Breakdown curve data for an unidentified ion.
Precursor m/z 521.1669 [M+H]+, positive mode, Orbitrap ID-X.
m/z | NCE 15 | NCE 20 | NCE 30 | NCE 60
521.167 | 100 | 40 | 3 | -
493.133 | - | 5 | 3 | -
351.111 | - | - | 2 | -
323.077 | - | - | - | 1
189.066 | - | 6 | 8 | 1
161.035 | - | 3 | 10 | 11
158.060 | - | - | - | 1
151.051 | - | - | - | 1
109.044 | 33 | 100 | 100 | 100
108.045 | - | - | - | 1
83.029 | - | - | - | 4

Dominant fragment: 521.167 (C27H26FN4O4S+) at low energy, 109.044 (C7H6F+) at high energy.
{"fragments": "109.044 C7H6F+", "formula": "C27H25FN4O4S", "smiles": "CCOC(=O)c1ccc(-n2cc(Cc3cnc(OCC)nc3)c(=O)nc2SCc2ccc(F)cc2)cc1"}
